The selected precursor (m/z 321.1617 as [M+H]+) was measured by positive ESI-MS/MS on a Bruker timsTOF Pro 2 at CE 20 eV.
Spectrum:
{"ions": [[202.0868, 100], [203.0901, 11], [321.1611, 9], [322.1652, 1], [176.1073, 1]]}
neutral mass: 320.1536
formula: C17H21FN2O3
precursor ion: C17H22FN2O3+
groups: amide; alcohol; methoxy; benzene ring; indole; pyrrolidine
smiles: COCCn1cc(C(=O)N2CC(F)CC2CO)c2ccccc21
name: [(2S,4S)-4-fluoro-1-[1-(2-methoxyethyl)-1H-indole-3-carbonyl]pyrrolidin-2-yl]methanol
